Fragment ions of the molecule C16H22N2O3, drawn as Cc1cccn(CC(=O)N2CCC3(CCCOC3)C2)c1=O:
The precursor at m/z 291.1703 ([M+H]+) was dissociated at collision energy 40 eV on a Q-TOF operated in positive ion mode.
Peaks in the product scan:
92.0500:52.3% = C6H6N+; 94.0660:12.6% = C6H8N+; 110.0607:2.0% = C6H8NO+; 122.0605:100.0% = C7H8NO+; 142.1231:5.8% = C8H16NO+
150.0555:56.2% = C8H8NO2+
